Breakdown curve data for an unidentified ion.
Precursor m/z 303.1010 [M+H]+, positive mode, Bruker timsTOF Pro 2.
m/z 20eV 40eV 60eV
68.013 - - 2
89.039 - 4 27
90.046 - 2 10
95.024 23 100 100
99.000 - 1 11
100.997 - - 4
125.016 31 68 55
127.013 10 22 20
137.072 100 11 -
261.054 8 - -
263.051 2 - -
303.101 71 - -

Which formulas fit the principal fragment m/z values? 125.016 C7H6Cl+; 90.046 C7H6+; 89.039 C7H5+
Write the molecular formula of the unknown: C15H15ClN4O
Translate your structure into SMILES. CC(C)n1cc(-c2nc(Cc3ccccc3Cl)no2)cn1
